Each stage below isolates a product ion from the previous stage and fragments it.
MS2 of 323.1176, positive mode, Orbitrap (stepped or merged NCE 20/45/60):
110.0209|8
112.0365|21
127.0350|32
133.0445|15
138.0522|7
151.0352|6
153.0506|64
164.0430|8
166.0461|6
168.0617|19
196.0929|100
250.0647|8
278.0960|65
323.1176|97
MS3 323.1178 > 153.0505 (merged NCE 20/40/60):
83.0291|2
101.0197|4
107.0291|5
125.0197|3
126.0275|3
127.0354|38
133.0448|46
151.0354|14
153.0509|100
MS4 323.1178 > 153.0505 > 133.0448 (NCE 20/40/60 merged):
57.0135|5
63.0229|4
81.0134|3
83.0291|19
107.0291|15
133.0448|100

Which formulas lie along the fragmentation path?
C14H16F5N2O+ -(C5H9F3N2O)-> C9H7F2+ -(FH)-> C9H6F+
Adduct	[M+H]+
Formula	C14H15F5N2O
Smiles	NC1CCC(c2cccc(F)c2F)CN(CC(F)(F)F)C1=O
